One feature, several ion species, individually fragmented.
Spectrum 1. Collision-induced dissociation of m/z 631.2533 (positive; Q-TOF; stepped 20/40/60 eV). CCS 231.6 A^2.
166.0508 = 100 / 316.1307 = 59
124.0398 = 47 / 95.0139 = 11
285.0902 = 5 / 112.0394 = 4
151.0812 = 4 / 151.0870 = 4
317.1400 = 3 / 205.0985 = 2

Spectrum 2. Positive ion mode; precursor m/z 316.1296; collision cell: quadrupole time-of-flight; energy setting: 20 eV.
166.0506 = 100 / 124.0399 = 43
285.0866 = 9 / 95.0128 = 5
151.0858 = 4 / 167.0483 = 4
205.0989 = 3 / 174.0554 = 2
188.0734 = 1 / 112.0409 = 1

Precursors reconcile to 315.1230 from 631.2533 as [2M+H]+; 315.1223 from 316.1296 as [M+H]+.
formula: C16H17N3O4
fragments: from the [M+H]+ precursor, 285.0866 C15H13N2O4+; 166.0506 C8H8NO3+; 151.0858 C8H11N2O+; 124.0399 C6H6NO2+; 95.0128 C5H3O2+
smiles: CNC(=O)c1cccc(NC(=O)CCNC(=O)c2ccco2)c1
